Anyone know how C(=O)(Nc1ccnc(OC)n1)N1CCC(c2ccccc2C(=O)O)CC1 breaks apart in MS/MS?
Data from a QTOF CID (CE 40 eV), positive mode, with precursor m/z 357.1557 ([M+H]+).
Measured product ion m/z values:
108.056 = 19% C5H6N3+
117.070 = 19% C9H9+
126.067 = 7% C5H8N3O+
127.051 = 12%
128.063 = 13% C10H8+
129.070 = 11% C10H9+
143.086 = 52% C11H11+
145.102 = 15% C11H13+
152.046 = 100% C6H6N3O2+
159.081 = 7% C11H11O+
171.081 = 32% C12H11O+
206.118 = 10% C12H16NO2+
